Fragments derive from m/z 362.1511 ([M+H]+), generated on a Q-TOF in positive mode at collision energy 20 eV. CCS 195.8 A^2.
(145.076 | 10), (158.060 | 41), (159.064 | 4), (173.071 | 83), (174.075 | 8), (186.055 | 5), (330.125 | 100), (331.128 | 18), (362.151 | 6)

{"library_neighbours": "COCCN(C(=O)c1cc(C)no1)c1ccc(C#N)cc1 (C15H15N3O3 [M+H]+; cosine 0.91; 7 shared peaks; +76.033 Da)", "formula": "C21H19N3O3", "fragments": "330.125 C20H16N3O2+, 173.071 C10H9N2O+, 158.060 C10H8NO+", "smiles": "COCCN(C(=O)c1cc(-c2ccc(C)cc2)no1)c1ccc(C#N)cc1", "name": "N-(4-cyanophenyl)-N-(2-methoxyethyl)-3-(4-methylphenyl)-1,2-oxazole-5-carboxamide"}
